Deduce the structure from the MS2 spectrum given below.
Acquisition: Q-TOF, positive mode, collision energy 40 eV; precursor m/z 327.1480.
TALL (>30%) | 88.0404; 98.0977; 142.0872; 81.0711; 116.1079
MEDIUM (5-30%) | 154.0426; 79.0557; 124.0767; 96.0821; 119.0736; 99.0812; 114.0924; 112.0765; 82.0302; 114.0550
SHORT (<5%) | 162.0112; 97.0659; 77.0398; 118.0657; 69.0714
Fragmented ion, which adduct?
[M+H]+
Calculated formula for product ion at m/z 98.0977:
C6H12N+
What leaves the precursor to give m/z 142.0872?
C9H12ClNO
Based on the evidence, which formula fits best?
C16H23ClN2O3
Key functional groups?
alcohol; methoxy; urea; benzene ring; piperidine; aryl chloride
Tentative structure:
COC(CNC(=O)N1CCCC(CO)C1)c1cccc(Cl)c1
